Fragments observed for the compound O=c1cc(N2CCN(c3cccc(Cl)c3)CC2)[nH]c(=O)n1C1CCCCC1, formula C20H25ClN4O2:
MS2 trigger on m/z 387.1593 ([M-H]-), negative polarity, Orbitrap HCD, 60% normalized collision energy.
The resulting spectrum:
**+++ >30%** 126.0111 [C6H5ClN-]
**++ 5-30%** 41.9981 [CNO-],64.0062 [C3N2-],65.9980,68.0501 [C4H6N-],109.0402 [C5H5N2O-],147.0923 [C9H11N2-],234.1239 [C12H16N3O2-]
